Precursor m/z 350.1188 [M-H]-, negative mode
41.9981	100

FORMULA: C16H19ClFN5O
FRAGMENTS: 41.9981 CNO-
SMILES: Cc1cc(CNC(=O)N2CCN(c3ccc(F)cc3Cl)CC2)n[nH]1
NAME: 4-(2-chloro-4-fluorophenyl)-N-[(3-methyl-1H-pyrazol-5-yl)methyl]piperazine-1-carboxamide
INSTRUMENT: Orbitrap ID-X
COLLISION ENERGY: NCE 60%
